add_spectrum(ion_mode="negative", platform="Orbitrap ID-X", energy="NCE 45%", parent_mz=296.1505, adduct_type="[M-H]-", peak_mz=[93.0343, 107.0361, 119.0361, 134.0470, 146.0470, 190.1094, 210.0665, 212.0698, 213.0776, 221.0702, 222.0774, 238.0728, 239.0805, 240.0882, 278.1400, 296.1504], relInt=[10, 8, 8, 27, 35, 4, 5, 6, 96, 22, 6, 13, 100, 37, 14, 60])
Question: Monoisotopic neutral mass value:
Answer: 297.1590
Question: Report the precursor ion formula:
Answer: C16H18N5O-
Question: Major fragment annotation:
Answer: 240.0882 C12H10N5O-, 239.0805 C12H9N5O-, 221.0702 C12H7N5-, 146.0470 C6H4N5-, 134.0470 C5H4N5-
Question: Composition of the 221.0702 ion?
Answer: C12H7N5-
Question: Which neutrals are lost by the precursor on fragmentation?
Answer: C4H8 (butene) to 240.0882
Question: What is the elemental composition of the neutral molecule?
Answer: C16H19N5O
Question: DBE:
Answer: 10
Question: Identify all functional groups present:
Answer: phenol, aniline nitrogen, benzene ring, pyrazole, pyrimidine
Question: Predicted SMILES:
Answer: CC(C)(C)n1nc(Cc2ccccc2O)c2c(N)ncnc21
Question: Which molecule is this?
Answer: 2OH-BNPP1
